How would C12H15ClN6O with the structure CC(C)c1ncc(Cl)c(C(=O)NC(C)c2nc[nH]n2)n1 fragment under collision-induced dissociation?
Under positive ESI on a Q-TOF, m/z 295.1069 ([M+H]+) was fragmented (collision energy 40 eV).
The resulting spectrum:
85.979:5 96.056:100[C4H6N3+] 112.991:42[C4H2ClN2+] 155.038:68[C7H8ClN2+] 157.054:4[C7H10ClN2+] 182.048:4[C8H9ClN3+] 183.032:4[C8H8ClN2O+] 200.059:9[C8H11ClN3O+]
